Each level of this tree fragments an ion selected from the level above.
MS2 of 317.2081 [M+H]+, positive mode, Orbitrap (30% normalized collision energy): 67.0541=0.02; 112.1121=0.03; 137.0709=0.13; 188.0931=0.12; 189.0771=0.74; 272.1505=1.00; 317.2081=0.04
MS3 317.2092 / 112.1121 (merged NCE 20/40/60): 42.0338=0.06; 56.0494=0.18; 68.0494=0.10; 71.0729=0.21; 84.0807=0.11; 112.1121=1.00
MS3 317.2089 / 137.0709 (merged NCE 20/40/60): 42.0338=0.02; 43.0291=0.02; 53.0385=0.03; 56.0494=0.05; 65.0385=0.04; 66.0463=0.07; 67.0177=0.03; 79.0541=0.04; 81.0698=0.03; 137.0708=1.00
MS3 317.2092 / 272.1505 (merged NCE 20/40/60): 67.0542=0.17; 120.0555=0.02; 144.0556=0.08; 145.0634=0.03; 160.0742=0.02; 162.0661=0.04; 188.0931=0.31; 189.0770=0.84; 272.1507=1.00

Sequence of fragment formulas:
C16H25N6O+, minus C9H11N5O gives C7H14N+
C16H25N6O+, minus C9H16N4 gives C7H9N2O+
C16H25N6O+, minus C2H7N gives C14H18N5O+
FORMULA: C16H24N6O
SMILES: Cc1nn(C)c(-n2cccn2)c1C(=O)NC1CCCC1N(C)C
